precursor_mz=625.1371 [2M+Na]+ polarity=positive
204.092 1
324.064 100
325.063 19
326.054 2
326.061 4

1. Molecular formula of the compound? C11H15N3O5S
2. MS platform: Bruker timsTOF Pro 2
3. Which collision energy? 40 eV
4. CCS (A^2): 227.5
